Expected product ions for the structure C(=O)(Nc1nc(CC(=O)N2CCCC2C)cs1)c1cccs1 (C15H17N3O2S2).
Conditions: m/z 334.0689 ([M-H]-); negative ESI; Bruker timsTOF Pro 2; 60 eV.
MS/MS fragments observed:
82.996 100 C4H3S-
137.989 3 C5H2N2OS-
150.998 51 C6H3N2OS-
182.065 9
